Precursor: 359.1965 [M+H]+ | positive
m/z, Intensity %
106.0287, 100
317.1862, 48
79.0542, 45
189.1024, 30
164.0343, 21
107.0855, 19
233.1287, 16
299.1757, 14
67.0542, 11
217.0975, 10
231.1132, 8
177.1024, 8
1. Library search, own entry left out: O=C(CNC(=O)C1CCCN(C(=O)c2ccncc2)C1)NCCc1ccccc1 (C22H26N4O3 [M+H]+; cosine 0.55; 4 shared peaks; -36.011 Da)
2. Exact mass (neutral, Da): 358.1893
3. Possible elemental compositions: C20H26N2O4 (-0.1 ppm), C18H28F2N2OS (+0.5 ppm), C15H29F3N2O2S (-2.7 ppm), C17H33ClF2OS (-4.6 ppm); 28 CHNOPSFCl formulas within 5 ppm
4. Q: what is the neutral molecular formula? C20H26N2O4
5. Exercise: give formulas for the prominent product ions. 317.1862 C18H25N2O3+; 189.1024 C11H13N2O+; 164.0343 C8H6NO3+; 106.0287 C6H4NO+; 79.0542 C6H7+
6. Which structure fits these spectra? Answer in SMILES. COC(=O)c1ccnc(C(=O)N2CC(C)(C)OC3(CC4CCC3C4)C2)c1
7. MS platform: Orbitrap ID-X
8. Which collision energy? NCE 45%
